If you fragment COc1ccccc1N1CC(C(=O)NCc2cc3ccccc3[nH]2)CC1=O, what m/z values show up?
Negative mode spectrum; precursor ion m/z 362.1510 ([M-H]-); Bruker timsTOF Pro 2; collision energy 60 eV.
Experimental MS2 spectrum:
m/z       intensité attribution
-----------------------------
70.0308   31        C3H4NO-
98.0250   999       C4H4NO2-
107.0376  147       C6H5NO-
110.0257  329       C5H4NO2-
130.0648  36        C9H8N-
